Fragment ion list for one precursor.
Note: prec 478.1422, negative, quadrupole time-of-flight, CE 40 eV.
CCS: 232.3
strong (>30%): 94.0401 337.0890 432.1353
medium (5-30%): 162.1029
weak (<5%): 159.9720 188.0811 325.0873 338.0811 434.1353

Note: [M+HCOO]- assumed; M = 478.1422 - 44.9982 = 433.1440 Da.
10 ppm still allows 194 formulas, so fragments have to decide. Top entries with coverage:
C21H25Cl2N5O +0.9 ppm, 97%
C17H20FN9O2S -1.1 ppm, 100%
C15H30F2N3O3PS2 +1.3 ppm, 100%
Same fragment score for C21H25Cl2N5O and C17H20FN9O2S; reported formula C21H25Cl2N5O (error +0.9 ppm, RDBE 11).
What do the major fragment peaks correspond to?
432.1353 C21H24Cl2N5O-, loss of formic acid from the adduct (CH2O2)
337.0890 C17H19Cl2N2O-, loss of C5H7N3O2
162.1029 C9H12N3-, loss of C13H14Cl2N2O3
159.9720 C6H4Cl2N-, loss of C16H22N4O3
94.0401 C4H4N3-, loss of C18H22Cl2N2O3
Assign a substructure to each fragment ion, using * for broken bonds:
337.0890 *CCC(CC*)C(=O)NC1CCCN(c2ccc(Cl)cc2Cl)C1
162.1029 *C1CCN(c2cnccn2)CC1
159.9720 *N(*)c1ccc(Cl)cc1Cl
94.0401 *N(*)c1cnccn1
The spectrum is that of N-[1-(2,4-dichlorophenyl)piperidin-3-yl]-1-(pyrazin-2-yl)piperidine-4-carboxamide, C21H25Cl2N5O, SMILES O=C(NC1CCCN(c2ccc(Cl)cc2Cl)C1)C1CCN(c2cnccn2)CC1.
